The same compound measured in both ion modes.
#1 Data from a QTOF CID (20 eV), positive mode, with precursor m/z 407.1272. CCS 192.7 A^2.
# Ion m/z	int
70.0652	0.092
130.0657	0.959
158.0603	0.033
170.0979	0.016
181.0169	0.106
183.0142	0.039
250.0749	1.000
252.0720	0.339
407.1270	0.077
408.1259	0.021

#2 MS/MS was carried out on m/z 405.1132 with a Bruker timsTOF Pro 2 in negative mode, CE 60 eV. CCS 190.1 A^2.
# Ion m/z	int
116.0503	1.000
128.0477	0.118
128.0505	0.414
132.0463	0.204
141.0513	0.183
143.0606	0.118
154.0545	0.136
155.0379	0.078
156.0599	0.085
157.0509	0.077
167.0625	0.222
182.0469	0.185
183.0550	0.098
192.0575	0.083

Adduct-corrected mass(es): 406.1199 from 407.1272 as [M+H]+, 406.1205 from 405.1132 as [M-H]-.
Q: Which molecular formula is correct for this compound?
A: C22H19ClN4O2
Q: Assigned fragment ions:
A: from the [M-H]- precursor, 183.0550 C11H7N2O-; 154.0545 C10H6N2-; 143.0606 C9H7N2-; 128.0505 C9H6N-; 116.0503 C8H6N-
Q: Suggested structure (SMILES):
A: O=C(Cc1c[nH]c2ccccc12)N(Cc1nnc(-c2ccccc2Cl)o1)C1CC1
